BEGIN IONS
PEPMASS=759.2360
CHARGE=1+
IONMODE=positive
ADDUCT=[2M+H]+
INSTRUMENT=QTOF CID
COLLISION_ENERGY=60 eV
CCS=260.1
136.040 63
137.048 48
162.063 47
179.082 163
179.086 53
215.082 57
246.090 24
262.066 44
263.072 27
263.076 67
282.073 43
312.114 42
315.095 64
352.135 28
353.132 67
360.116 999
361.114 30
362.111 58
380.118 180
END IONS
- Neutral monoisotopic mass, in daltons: 379.1144
- Neutral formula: C18H16F3N3O3
- Fragment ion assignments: 362.111 C18H15F3N3O2+, 312.114 C17H15FN3O2+, 136.040 C7H6NO2+
- Which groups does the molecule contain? amide, lactam, benzene ring, pyridine, piperazine, trifluoromethyl
- Proposed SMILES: Cc1cc(C(=O)N2CCNC(=O)C2c2ccc(C(F)(F)F)cc2)cc(O)n1
